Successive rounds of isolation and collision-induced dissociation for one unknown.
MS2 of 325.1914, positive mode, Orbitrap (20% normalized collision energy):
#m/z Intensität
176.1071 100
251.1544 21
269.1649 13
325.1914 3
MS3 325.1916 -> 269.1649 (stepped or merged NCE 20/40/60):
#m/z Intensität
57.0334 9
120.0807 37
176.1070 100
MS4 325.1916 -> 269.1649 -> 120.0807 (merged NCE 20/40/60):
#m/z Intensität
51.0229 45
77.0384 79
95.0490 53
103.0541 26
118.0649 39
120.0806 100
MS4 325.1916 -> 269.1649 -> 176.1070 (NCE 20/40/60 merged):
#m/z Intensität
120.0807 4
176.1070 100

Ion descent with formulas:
C20H25N2O2+ -(C3H4O)-> C17H21N2O+ -(C9H11NO)-> C8H10N+
C20H25N2O2+ -(C3H4O)-> C17H21N2O+ -(C6H7N)-> C11H14NO+
Precursor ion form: [M+H]+. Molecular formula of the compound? C20H24N2O2. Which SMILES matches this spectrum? c1ccccc1N(CCN(C(=O)CC)c1ccccc1)C(=O)CC.
